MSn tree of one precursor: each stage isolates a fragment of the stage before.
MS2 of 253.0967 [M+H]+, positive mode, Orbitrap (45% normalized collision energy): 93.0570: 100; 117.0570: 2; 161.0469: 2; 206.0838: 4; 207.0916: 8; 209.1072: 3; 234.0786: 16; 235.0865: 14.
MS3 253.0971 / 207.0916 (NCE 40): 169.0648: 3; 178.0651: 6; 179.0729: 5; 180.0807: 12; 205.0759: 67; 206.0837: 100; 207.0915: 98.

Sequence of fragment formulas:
C15H13N2O2+, minus CH2O2 gives C14H11N2+
formula: C15H12N2O2
smiles: c12ccccc1n(Cc1ccncc1)c(C(=O)O)c2
